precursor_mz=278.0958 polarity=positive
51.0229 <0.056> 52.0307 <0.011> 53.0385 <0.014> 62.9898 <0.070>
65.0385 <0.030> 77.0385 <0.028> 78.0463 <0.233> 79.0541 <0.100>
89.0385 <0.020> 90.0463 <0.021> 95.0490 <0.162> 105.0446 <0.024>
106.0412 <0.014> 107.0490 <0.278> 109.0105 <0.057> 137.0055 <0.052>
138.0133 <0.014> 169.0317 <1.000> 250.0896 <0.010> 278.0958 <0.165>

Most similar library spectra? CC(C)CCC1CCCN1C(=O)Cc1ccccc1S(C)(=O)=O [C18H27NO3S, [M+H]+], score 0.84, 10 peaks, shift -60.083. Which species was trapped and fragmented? [M+H]+. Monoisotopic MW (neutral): 277.0885. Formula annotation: C13H15N3O2S. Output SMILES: CS(=O)(=O)c1ccccc1Cn1cc(C2CC2)nn1. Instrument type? Orbitrap ID-X, MSn scans merged into one pseudo-MS2. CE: stepped or merged NCE 20/30/40/60.
